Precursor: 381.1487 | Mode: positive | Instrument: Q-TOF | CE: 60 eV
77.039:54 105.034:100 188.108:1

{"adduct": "[M+H]+", "formula": "C18H24N2O5S", "precursor_ion": "C18H25N2O5S+", "fragments": "105.034 C7H5O+; 77.039 C6H5+", "diagnostic_ions": "105.034 = benzoyl; 77.039 = phenyl", "smiles": "O=C(O)C1CCCN(S(=O)(=O)C2CCCN(C(=O)c3ccccc3)C2)C1", "name": "1-[(1-benzoylpiperidin-3-yl)sulfonyl]piperidine-3-carboxylic acid"}
